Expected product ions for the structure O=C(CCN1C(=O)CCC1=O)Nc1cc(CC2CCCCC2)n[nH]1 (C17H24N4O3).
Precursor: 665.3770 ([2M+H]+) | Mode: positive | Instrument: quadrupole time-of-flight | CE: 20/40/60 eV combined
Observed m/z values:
- 154.0496=15 = C7H8NO3+
- 227.1427=17
- 333.1941=100 = C17H25N4O3+
Collision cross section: 266.8
